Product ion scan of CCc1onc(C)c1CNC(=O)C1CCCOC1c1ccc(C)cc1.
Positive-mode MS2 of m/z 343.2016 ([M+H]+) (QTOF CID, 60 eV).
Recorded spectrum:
68.0502 / 24
77.0392 / 21
80.0504 / 32
81.0578 / 29
91.0550 / 49
96.0815 / 16
105.0705 / 100
116.0630 / 21
124.0762 / 27
129.0702 / 45
131.0858 / 44
142.0778 / 26
Ion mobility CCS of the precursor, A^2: 179.3
